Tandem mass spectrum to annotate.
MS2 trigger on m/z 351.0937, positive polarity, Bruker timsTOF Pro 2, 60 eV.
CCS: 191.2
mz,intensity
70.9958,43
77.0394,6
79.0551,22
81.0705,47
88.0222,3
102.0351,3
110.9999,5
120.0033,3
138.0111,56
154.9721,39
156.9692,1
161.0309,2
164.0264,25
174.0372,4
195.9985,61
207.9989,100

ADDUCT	[M+H]+
FORMULA	C17H19ClN2O2S
SMILES	O=C(NCc1cnc(-c2ccc(Cl)cc2)s1)C1CCC(O)CC1
NAME	N-{[2-(4-chlorophenyl)-1,3-thiazol-5-yl]methyl}-4-hydroxycyclohexane-1-carboxamide
